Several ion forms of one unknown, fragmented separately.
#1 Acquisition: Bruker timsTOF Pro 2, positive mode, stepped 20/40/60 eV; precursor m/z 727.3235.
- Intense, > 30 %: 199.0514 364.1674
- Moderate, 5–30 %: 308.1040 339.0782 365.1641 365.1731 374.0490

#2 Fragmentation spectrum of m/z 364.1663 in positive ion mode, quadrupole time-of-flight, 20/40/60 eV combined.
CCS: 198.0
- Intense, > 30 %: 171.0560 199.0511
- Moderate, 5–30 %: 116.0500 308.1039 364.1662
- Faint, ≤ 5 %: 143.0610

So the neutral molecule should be 363.1581 from 727.3235 as [2M+H]+; 363.1590 from 364.1663 as [M+H]+.
MolecularFormula: C21H21N3O3. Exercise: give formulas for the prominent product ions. from the [M+H]+ precursor, 308.1039 C17H14N3O3+; 199.0511 C11H7N2O2+; 171.0560 C10H7N2O+; 143.0610 C9H7N2+. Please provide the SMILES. c1(C(C)(C)C)ccc(O)c(NC(=O)c2cccc(Oc3cnccn3)c2)c1.
